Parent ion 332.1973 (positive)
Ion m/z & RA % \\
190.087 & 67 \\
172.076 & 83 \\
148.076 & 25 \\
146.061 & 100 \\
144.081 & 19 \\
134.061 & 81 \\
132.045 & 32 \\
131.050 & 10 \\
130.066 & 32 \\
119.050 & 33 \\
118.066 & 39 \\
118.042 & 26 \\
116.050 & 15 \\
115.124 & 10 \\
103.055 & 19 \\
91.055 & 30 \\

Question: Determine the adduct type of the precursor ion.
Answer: [M+H]+
Question: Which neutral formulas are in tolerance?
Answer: C18H25N3O3 (+1.3 ppm), C15H26FN3O4 (-2.1 ppm), C15H29ClF3NO (+3.2 ppm), C17H30ClNO3 (-4.2 ppm); 24 CHNOPSFCl formulas within 10 ppm
Question: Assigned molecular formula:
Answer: C18H25N3O3
Question: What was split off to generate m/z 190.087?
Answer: C7H14N2O
Question: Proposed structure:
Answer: N1(CC(C)(O)C(=O)N2CCCN(C)CC2)Cc2ccccc2C1=O
Question: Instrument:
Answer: Bruker timsTOF Pro 2
Question: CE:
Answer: 60 eV
Question: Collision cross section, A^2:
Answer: 172.7
